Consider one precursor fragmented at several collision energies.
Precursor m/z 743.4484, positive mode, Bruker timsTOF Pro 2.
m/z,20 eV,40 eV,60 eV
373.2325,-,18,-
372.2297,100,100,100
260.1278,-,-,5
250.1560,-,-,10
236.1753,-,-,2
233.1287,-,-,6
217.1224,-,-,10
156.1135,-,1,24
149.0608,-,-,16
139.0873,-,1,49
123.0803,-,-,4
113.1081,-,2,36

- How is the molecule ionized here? [2M+H]+
- From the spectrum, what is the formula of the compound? C21H29N3O3
- Putative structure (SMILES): O=C(NCC1(c2ccc3c(c2)OCCO3)CCCC1)N1CC2CCC1CN2
